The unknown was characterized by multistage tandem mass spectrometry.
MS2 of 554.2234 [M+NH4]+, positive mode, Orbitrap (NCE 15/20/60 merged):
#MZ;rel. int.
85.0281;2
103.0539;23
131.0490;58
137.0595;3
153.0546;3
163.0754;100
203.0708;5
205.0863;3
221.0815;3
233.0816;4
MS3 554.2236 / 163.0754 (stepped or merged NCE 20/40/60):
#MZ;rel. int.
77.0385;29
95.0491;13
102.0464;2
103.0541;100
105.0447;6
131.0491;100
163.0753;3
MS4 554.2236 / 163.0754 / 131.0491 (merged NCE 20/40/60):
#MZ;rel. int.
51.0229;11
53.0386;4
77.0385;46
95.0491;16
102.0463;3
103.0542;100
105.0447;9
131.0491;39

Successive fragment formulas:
C26H36NO12+, minus C16H25NO10 gives C10H11O2+, minus CH4O gives C9H7O+
1. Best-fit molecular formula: C26H32O12
2. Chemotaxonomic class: Lignan glycosides
3. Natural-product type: Shikimates and Phenylpropanoids > Lignans
4. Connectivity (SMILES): COc1cc(C2OCC3C(c4ccc(OC5OC(CO)C(O)C(O)C5O)c(OC)c4)OCC23O)ccc1O
5. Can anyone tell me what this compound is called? 8-Hydroxypinoresinol 4'-glucoside
6. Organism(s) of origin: Valeriana prionophylla, Eucommia ulmoides
